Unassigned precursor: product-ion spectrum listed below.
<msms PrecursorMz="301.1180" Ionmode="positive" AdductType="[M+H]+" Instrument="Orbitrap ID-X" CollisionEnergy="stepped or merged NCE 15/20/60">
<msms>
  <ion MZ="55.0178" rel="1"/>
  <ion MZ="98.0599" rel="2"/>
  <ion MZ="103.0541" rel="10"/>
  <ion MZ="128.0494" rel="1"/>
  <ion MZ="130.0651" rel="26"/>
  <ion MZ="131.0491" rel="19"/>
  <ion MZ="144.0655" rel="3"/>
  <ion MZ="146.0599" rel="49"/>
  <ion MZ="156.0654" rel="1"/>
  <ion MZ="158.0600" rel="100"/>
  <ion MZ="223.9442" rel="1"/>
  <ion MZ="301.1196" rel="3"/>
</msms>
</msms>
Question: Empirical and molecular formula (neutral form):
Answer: C16H16N2O4
Question: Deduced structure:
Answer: O=C(O)C1CCC1C(=O)NCc1c[nH]c(=O)c2ccccc12
